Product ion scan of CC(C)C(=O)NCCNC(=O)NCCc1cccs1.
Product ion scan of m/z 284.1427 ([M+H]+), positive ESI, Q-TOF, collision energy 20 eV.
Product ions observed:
W, 0-5%: m/z 197.0750 [C9H13N2OS+]
S, 30-100%: m/z 87.0556 [C3H7N2O+] 111.0268 [C6H7S+] 114.0915 [C6H12NO+] 128.0534 [C6H10NS+] 131.1182 [C6H15N2O+] 157.0977 [C7H13N2O2+]
